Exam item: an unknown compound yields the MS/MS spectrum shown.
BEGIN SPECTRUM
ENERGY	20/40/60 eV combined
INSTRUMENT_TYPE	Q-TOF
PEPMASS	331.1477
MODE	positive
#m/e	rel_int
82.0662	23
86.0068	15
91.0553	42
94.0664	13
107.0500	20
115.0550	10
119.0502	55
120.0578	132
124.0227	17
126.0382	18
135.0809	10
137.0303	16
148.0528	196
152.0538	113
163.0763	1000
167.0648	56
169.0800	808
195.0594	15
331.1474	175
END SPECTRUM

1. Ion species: [M+H]+
2. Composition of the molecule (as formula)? C18H22N2O2S
3. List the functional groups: amide; phenol; benzene ring; piperidine; thiazole
4. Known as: 5-(propan-2-yl)-2-[4-(1,3-thiazol-2-yl)piperidine-1-carbonyl]phenol
5. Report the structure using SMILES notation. CC(C)c1ccc(C(=O)N2CCC(c3nccs3)CC2)c(O)c1
